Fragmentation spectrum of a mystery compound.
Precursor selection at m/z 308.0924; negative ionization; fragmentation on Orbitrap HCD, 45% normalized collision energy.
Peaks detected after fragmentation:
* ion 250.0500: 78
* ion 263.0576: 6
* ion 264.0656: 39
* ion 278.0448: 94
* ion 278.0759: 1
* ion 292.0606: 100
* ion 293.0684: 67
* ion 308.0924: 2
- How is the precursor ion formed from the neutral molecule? [M-H]-
- Elemental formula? C18H15NO4
- Please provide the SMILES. COc1cc2[nH]cc(C(=O)c3ccccc3)c(=O)c2cc1OC
